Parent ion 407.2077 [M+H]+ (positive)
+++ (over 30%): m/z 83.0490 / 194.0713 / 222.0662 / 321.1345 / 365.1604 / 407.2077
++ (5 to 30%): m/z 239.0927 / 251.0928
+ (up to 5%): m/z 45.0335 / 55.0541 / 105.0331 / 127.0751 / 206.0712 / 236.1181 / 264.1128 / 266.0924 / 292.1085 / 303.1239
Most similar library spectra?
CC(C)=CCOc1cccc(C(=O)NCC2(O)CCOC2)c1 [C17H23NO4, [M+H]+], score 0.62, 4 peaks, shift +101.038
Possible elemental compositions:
C23H26N4O3 (-0.2 ppm), C15H28ClFN8O2 (-0.9 ppm), C20H27FN4O4 (-3.0 ppm), C22H30O7 (+3.1 ppm); 49 CHNOPSFCl formulas within 5 ppm
Top-ranked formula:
C23H26N4O3
Ontology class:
Organoheterocyclic compounds / Piperidines
Detected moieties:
amide; benzene ring; pyridine; piperidine; imidazole
Compound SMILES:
CC(C)n1c(-c2cccc(C(=O)N3CCC4(CC3)OCCO4)c2)nc2cccnc21
MS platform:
Orbitrap ID-X
CE:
NCE 20/45/60 merged
